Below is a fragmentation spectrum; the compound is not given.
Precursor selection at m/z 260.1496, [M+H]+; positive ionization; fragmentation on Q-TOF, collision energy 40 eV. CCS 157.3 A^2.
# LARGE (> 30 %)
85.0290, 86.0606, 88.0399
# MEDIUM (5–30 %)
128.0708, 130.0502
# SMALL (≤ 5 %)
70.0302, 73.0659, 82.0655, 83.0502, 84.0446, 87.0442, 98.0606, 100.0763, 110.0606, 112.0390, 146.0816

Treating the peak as [M+H]+ leaves a neutral of 260.1496 - 1.0073 = 259.1423 Da.
10 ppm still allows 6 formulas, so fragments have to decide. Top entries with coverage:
C12H21NO5 +1.4 ppm, 99%
C13H17N5O -3.8 ppm, 26%
C13H22FNOS +6.6 ppm, 24%
C10H18FN5O2 -8.2 ppm, 88%
C12H21NO5 was retained as the molecular formula: +1.4 ppm, RDBE 3, best fragment agreement.
Proposed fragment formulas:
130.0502 C5H8NO3+, loss of C7H14O2
128.0708 C6H10NO2+, loss of C6H12O3
112.0390 C5H6NO2+, loss of C7H16O3
110.0606 C6H8NO+, loss of C6H14O4
100.0763 C5H10NO+, loss of C7H12O4; methylene-morpholinium
88.0399 C3H6NO2+, loss of C9H16O3
86.0606 C4H8NO+, loss of C8H14O4
85.0290 C4H5O2+, loss of C8H17NO3
82.0655 C5H8N+, loss of C7H14O5
Final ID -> COC(C)(C)CC(=O)N1CCOC(CC(=O)O)C1 | C12H21NO5
